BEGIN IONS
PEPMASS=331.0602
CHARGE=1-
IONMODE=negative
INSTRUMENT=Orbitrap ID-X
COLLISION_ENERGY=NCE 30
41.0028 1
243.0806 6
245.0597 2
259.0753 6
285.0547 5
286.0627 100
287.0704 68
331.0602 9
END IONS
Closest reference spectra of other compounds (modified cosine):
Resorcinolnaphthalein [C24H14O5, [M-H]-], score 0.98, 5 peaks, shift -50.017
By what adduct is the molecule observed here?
[M-H]-
So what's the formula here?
C20H12O5
Precursor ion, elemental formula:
C20H11O5-
What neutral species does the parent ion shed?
CO2 (carbon dioxide) to 287.0704; CH2O2 (formic acid (or H2O + CO)) to 285.0547
What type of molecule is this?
1-benzopyrans
Detected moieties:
lactone; phenol; benzene ring
Predicted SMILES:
O=C1OC2(c3ccc(O)cc3Oc3cc(O)ccc32)c2ccccc21
What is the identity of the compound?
fluorescein
